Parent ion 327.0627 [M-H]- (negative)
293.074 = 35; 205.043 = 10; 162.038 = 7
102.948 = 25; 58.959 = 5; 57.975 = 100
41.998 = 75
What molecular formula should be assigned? C17H16N2OS2
Annotation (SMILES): O=c1[nH]c(SCc2ccccc2)nc2sc3c(c12)CCCC3
Instrument: Orbitrap ID-X
CE: NCE 60
